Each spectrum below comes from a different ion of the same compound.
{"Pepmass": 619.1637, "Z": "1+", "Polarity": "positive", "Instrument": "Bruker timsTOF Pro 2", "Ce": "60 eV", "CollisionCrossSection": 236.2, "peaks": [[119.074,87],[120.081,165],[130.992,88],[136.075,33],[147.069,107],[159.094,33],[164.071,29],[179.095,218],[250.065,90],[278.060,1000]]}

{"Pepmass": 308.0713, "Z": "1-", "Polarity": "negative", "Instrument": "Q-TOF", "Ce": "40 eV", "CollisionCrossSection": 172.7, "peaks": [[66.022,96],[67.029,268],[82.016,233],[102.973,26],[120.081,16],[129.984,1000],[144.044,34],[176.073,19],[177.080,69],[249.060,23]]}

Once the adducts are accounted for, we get 309.0782 from 619.1637 as [2M+H]+; 309.0786 from 308.0713 as [M-H]-.
FORMULA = C13H15N3O4S
FRAGMENTS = from the [M-H]- precursor, 177.080 C10H11NO2-, 129.984 C3H2N2O2S-, 67.029 C3H3N2-
NAME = methyl 2,3-dimethyl-5-(1H-pyrazole-4-sulfonamido)benzoate
SMILES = COC(=O)c1cc(NS(=O)(=O)c2cn[nH]c2)cc(C)c1C
